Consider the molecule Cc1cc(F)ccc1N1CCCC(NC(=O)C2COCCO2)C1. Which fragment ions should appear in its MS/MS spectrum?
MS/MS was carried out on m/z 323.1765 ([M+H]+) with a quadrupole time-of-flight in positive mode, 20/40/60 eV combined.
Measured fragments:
Dominant [above 30% of base peak]: m/z 192.1189 [C12H15FN+] 323.1772 [C17H24FN2O3+]
Intermediate [5-30%]: m/z 109.0451 [C7H6F+] 135.0486 [C8H6FN+] 136.0562 [C8H7FN+] 138.0717 [C8H9FN+] 148.0563 [C9H7FN+] 149.0639 [C9H8FN+] 150.0713 [C9H9FN+] 164.0875 [C10H11FN+] 177.0950 [C11H12FN+] 190.1031 [C12H13FN+] 198.1126 [C10H16NO3+]
Minor [below 5%]: m/z 84.0811 [C5H10N+] 162.0720 [C10H9FN+] 176.0876 [C11H11FN+]
